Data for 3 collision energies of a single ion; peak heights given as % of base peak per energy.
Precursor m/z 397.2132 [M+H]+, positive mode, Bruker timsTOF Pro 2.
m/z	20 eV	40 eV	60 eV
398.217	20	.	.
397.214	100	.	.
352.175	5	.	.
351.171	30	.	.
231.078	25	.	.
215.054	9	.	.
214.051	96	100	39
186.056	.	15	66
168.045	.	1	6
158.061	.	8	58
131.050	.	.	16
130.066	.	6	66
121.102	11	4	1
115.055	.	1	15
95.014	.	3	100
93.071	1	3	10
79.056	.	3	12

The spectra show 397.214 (C23H29N2O4+) as the strongest signal at low energy, with 95.014 (C5H3O2+) taking its place at high energy.
Question: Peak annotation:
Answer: 351.171 C21H23N2O3+; 231.078 C12H11N2O3+; 214.051 C12H8NO3+; 186.056 C11H8NO2+; 158.061 C10H8NO+; 131.050 C9H7O+; 130.066 C9H8N+; 121.102 C9H13+
Question: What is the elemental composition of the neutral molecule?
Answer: C23H28N2O4
Question: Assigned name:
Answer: N-[3-({3-ethoxyspiro[3.5]nonan-1-yl}carbamoyl)phenyl]furan-2-carboxamide
Question: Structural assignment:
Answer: c1ccc(C(=O)Nc2cccc(C(=O)NC3CC(OCC)C34CCCCC4)c2)o1
